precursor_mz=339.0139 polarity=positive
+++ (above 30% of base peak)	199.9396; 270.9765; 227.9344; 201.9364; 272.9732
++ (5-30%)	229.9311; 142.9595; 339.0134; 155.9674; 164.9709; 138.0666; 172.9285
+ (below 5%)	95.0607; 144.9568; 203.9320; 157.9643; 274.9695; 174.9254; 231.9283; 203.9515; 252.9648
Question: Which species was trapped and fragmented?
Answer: [M+H]+
Question: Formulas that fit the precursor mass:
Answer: C14H6F3N2O3P (-0.6 ppm), C13H11ClN4OS2 (+1.0 ppm), C10H15Cl2F2O4P (+3.9 ppm); 124 CHNOPSFCl formulas within 10 ppm
Question: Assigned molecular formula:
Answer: C13H11ClN4OS2
Question: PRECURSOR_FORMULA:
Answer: C13H12ClN4OS2+
Question: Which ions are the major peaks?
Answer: 270.9765 C10H8ClN2OS2+; 227.9344 C8H3ClNOS2+; 199.9396 C7H3ClNS2+
Question: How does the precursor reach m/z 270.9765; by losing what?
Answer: C3H4N2
Question: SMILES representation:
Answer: O=C(NCCn1cccn1)c1cnc(-c2ccc(Cl)s2)s1
Question: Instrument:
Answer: Bruker timsTOF Pro 2
Question: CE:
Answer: stepped 20/40/60 eV
Question: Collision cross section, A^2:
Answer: 177.9
